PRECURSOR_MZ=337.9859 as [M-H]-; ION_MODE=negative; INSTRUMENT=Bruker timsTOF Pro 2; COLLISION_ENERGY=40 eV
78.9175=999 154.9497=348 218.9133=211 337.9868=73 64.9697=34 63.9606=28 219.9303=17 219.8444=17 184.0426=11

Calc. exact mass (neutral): 338.9929. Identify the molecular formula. C14H14BrNO2S. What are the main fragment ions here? 218.9133 C6H4BrO2S-; 154.9497 C6H4Br-; 78.9175 Br-; 64.9697 HO2S-. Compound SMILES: Cc1ccc(CNS(=O)(=O)c2ccc(Br)cc2)cc1.
